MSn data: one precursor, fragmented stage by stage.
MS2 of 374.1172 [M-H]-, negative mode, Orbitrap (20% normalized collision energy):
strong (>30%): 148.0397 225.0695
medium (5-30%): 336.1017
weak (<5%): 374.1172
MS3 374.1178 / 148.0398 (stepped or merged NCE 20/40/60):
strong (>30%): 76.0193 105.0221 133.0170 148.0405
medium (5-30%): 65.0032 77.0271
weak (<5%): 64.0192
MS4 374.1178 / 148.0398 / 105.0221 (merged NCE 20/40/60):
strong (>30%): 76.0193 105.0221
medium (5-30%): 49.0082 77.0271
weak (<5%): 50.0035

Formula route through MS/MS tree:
C18H20N3O4S-, minus C10H14N2O2S gives C8H6NO2-, minus C2H3O gives C6H3NO-
{"formula": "C18H21N3O4S", "smiles": "c1(S(=O)(=O)NCC)ccc2c(c1)N(C(=O)Cc1ccc(OC)cn1)CC2"}
